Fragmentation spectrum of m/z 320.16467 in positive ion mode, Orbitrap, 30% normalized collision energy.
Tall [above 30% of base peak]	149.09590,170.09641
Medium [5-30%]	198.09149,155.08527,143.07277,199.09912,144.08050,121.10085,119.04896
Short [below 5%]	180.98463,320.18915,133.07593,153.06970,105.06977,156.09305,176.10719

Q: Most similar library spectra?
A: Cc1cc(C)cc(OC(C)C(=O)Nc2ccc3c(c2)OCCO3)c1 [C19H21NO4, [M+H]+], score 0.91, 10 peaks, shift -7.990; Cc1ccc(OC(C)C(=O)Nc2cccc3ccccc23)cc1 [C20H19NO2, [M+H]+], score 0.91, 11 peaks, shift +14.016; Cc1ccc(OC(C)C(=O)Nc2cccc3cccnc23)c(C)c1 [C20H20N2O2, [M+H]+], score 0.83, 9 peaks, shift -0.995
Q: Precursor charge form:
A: [M+H]+
Q: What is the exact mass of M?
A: 319.1572
Q: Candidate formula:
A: C21H21NO2
Q: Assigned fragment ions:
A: 199.09912 C13H13NO+; 198.09149 C13H12NO+; 170.09641 C12H12N+; 149.09590 C10H13O+; 143.07277 C10H9N+
Q: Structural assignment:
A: Cc1ccc(OC(C)C(=O)Nc2ccc3ccccc3c2)c(C)c1
Q: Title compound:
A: 2-(2,4-dimethylphenoxy)-N-(2-naphthyl)propanamide
